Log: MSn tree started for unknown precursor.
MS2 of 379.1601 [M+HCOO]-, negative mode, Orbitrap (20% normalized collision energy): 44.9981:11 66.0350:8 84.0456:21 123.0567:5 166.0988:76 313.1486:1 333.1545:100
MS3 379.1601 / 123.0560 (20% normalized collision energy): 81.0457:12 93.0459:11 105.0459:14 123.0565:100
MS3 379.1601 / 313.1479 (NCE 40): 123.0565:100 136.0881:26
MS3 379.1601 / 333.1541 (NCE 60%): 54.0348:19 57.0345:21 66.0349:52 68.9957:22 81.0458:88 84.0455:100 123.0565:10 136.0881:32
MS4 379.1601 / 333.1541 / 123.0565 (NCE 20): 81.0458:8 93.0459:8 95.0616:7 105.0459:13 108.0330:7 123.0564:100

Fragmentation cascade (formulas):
C15H22F3N4O4-, minus C9H15F3N2O3 gives C6H7N2O-
C15H22F3N4O4-, minus CH3FO2 gives C14H19F2N4O2-
C15H22F3N4O4-, minus CH2O2 gives C14H20F3N4O2-, minus C8H13F3N2O gives C6H7N2O-
1. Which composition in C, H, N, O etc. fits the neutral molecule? C14H21F3N4O2
2. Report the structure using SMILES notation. O1CCN(C(=O)NC(C(C)C)C(F)(F)F)CC1c1ccnn1C
3. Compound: 2-(1-methyl-1H-pyrazol-5-yl)-N-[(2S)-1,1,1-trifluoro-3-methylbutan-2-yl]morpholine-4-carboxamide
